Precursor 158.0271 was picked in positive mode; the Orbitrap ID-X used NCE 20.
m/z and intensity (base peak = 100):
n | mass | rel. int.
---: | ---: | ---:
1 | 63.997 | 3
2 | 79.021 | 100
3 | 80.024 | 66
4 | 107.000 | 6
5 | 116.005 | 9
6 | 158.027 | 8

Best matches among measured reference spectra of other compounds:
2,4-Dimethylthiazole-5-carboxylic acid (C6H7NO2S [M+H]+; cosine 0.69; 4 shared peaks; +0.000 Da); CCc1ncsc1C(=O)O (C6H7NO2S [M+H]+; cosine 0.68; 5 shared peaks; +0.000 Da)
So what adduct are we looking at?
[M+H]+
Candidate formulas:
C6H7NO2S (+0.5 ppm), C4HF2N5 (-1.1 ppm)
Identify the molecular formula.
C6H7NO2S
